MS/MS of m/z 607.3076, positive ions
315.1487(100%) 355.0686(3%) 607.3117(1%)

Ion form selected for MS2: [2M+Na]+
Give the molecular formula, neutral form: C16H21FN2O2
Which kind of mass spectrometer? Bruker timsTOF Pro 2
Energy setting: 20 eV
Collision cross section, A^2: 229.8
